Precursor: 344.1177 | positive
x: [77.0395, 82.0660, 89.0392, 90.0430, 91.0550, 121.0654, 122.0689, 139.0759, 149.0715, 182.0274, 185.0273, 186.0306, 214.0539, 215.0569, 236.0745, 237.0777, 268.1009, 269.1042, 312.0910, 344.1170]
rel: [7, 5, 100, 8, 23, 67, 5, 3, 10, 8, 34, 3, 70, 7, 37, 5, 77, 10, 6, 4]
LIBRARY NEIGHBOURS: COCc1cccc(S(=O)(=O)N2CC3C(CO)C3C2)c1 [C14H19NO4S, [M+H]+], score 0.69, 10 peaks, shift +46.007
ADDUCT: [M+H]+
FORMULA: C15H21NO6S
SMILES: COCc1cccc(S(=O)(=O)N2CCC(OCC(=O)O)CC2)c1
INSTRUMENT: Bruker timsTOF Pro 2
COLLISION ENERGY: 20/40/60 eV combined
